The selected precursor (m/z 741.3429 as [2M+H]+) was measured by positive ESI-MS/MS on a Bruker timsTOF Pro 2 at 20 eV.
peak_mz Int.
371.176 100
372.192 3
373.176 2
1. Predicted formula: C24H22N2O2
2. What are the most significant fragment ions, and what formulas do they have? 371.176 C24H23N2O2+
